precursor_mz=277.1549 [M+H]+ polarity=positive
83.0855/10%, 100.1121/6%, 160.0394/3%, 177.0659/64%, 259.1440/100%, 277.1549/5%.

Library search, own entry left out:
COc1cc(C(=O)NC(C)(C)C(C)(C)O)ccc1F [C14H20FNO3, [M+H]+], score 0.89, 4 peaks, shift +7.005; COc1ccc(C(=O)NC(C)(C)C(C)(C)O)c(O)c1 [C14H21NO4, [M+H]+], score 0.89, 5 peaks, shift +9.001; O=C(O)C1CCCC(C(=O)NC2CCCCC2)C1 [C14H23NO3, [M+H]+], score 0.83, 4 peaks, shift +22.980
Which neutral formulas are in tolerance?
C15H20N2O3 (+0.8 ppm), C8H20N8OS (-1.6 ppm), C12H21FN2O4 (-3.3 ppm), C10H21ClN6O (+3.9 ppm), C9H21N6O2P (+4.6 ppm); 6 CHNOPSFCl formulas within 5 ppm
Anyone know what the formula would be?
C15H20N2O3
Annotate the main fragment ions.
259.1440 C15H19N2O2+, 177.0659 C9H9N2O2+, 160.0394 C9H6NO2+, 100.1121 C6H14N+, 83.0855 C6H11+
Anyone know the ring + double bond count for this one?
7
Candidate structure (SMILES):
CC(C)(O)C(C)(C)NC(=O)Cc1noc2ccccc12
Instrument:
Orbitrap ID-X
Collision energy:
15% (normalized)
